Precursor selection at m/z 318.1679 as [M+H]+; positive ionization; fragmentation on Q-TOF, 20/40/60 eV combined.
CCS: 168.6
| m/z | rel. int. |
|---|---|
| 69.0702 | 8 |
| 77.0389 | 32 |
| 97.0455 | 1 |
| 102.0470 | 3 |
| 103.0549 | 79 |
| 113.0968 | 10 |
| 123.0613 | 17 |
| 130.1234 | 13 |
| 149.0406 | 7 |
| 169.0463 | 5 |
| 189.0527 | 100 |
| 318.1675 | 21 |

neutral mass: 317.1603
precursor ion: C16H23F3NO2+
fragments: 189.0527 C9H8F3O+, 169.0463 C9H7F2O+, 130.1234 C7H16NO+, 113.0968 C7H13O+, 77.0389 C6H5+, 69.0702 C5H9+
diagnostic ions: 77.0389 = phenyl
formula: C16H22F3NO2
rdbe: 5
groups: secondary amine, benzene ring, trifluoromethyl
name: 2,6-dimethyl-N-{1-[2-(trifluoromethoxy)phenyl]ethyl}oxan-4-amine
smiles: CC1CC(NC(C)c2ccccc2OC(F)(F)F)CC(C)O1
